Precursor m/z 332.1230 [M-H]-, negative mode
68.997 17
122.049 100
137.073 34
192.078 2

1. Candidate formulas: C14H18F3N3O3 (+0.8 ppm), C12H20F5N3S (+1.4 ppm), C18H21FNO2P (+2.6 ppm), C12H17F6N3O (+8.1 ppm); 52 CHNOPSFCl formulas within 10 ppm
2. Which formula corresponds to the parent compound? C14H18F3N3O3
3. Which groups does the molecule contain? alcohol; methoxy; urea; pyridine; piperidine; trifluoromethyl
4. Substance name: 4-hydroxy-N-(2-methoxy-5-methylpyridin-3-yl)-4-(trifluoromethyl)piperidine-1-carboxamide
5. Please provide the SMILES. FC(F)(F)C1(O)CCN(C(=O)Nc2cc(C)cnc2OC)CC1
6. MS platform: Bruker timsTOF Pro 2
7. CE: 40 eV
8. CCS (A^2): 175.5
